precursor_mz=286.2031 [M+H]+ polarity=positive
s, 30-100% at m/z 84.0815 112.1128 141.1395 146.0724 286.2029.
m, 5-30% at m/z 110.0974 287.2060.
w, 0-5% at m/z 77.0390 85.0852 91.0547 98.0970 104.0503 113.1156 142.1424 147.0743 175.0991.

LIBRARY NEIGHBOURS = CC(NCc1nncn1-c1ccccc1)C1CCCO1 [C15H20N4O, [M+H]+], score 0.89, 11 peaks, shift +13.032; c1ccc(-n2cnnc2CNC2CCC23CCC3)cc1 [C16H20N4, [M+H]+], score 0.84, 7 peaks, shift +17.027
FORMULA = C16H23N5
DIAGNOSTIC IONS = 84.0815 = tetrahydropyridinium (piperidine type); 77.0390 = phenyl
SMILES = CC1CC(NCc2nncn2-c2ccccc2)CCN1C
NAME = 1,2-dimethyl-N-[(4-phenyl-4H-1,2,4-triazol-3-yl)methyl]piperidin-4-amine
INSTRUMENT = Bruker timsTOF Pro 2
COLLISION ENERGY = stepped 20/40/60 eV
CCS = 166.8
